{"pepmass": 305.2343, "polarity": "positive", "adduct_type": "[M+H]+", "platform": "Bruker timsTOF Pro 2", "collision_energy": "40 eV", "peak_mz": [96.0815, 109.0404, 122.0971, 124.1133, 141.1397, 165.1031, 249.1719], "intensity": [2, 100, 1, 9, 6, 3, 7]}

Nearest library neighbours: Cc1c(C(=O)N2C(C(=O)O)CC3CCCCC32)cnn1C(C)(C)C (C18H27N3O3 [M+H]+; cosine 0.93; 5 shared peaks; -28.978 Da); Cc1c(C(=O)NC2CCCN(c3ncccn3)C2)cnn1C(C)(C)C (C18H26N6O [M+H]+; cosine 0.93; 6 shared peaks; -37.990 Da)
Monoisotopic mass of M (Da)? 304.2263
Composition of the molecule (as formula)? C17H28N4O
Top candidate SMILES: Cc1c(C(=O)NC2CCN3CCCCC23)cnn1C(C)(C)C
